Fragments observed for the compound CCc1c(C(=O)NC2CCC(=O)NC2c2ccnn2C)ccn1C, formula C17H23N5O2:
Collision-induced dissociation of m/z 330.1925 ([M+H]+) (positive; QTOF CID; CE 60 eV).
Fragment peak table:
- Dominant, 30-100%: 93.058, 108.081, 121.053, 136.076
- Intermediate, 5-30%: 83.061, 92.050, 97.077, 98.084, 107.073
- Minor, 0-5%: 70.066, 77.039, 79.054, 80.050, 82.066, 91.055, 108.045
Ion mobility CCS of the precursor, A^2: 183.1
